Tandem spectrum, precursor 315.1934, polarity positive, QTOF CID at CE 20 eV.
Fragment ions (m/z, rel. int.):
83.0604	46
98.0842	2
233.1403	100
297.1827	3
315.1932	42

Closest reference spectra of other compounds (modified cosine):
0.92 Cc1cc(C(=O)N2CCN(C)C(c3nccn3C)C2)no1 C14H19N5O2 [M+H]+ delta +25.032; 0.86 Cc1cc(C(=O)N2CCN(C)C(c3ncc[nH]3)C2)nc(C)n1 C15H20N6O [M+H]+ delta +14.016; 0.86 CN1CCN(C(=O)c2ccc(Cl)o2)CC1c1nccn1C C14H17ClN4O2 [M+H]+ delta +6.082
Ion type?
[M+H]+
Formula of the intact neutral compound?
C16H22N6O
Which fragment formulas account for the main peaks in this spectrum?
233.1403 C12H17N4O+; 83.0604 C4H7N2+
Interpret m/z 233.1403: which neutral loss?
C4H6N2
Give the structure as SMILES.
Cc1cc(C(=O)N2CCN(C)C(c3nccn3C)C2)nc(C)n1
